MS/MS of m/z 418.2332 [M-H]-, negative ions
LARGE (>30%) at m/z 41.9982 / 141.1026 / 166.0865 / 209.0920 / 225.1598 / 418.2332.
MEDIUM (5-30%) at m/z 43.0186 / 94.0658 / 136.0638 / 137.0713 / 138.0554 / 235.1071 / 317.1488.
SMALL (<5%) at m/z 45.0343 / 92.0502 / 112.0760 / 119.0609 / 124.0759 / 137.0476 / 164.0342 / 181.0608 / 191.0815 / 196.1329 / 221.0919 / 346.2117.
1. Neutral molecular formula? C22H33N3O5
2. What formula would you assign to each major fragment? 209.0920 C10H13N2O3-; 141.1026 C7H13N2O-; 41.9982 CNO-
3. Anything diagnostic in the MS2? 41.9982 = cyanate
4. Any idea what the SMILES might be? CCOC(=O)c1c(C)[nH]c(C(=O)N2CCC(CC(=O)NCC3CCCO3)CC2)c1C
5. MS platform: Orbitrap ID-X, MSn scans merged into one pseudo-MS2
6. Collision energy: NCE 20/40/45/60 merged
